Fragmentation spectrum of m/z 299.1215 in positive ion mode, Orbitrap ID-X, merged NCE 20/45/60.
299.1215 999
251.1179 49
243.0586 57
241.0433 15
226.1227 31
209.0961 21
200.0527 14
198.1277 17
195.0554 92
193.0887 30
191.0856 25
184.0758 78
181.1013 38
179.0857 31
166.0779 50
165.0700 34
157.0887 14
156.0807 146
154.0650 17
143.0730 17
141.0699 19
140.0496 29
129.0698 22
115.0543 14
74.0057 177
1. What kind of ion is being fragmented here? [M+H]+
2. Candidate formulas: C17H18N2OS (+0.8 ppm), C12H21F2O4P (-1.1 ppm), C13H21ClF2O3 (-1.7 ppm), C14H19FN2O2S (-3.0 ppm), C15H23O2PS (-4.7 ppm); 16 CHNOPSFCl formulas within 5 ppm
3. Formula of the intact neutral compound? C17H18N2OS
4. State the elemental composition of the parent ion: C17H19N2OS+
5. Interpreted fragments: 251.1179 C16H15N2O+, 243.0586 C13H11N2OS+, 195.0554 C12H7N2O+
6. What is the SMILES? C1CCCC12Cc1ccccc1-c1[nH]c(SC)nc(=O)c12
